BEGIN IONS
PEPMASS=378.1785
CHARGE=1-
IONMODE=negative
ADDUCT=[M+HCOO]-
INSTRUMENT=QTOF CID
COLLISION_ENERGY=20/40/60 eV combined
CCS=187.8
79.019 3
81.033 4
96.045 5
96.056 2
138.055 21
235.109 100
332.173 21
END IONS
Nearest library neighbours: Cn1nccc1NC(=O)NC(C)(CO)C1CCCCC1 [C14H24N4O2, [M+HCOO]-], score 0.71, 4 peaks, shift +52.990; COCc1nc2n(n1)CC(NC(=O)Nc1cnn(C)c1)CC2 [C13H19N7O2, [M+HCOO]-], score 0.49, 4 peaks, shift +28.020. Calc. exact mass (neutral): 333.1801. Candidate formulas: C16H23N5O3 (+0.6 ppm), C11H23F4N5O2 (+4.5 ppm), C15H27NO7 (+4.6 ppm); 21 CHNOPSFCl formulas within 10 ppm. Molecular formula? C16H23N5O3. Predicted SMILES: Cn1cnnc1CC1(O)CCCN(CC(=O)NCc2ccco2)C1. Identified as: N-[(furan-2-yl)methyl]-2-{3-hydroxy-3-[(4-methyl-4H-1,2,4-triazol-3-yl)methyl]piperidin-1-yl}acetamide.
